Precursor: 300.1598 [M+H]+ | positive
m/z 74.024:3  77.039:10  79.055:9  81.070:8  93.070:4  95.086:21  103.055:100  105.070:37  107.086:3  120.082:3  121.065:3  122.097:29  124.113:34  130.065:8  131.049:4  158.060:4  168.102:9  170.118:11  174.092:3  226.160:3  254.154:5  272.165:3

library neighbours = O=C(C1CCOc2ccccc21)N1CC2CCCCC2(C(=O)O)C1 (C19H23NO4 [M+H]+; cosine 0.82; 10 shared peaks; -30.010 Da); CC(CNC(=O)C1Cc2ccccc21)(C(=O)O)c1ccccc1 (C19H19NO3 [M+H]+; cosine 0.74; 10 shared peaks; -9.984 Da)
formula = C18H21NO3
smiles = O=C(O)C1CC2CCCCC2N1C(=O)C1Cc2ccccc21
instrument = Bruker timsTOF Pro 2
collision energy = 40 eV
ccs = 169.9
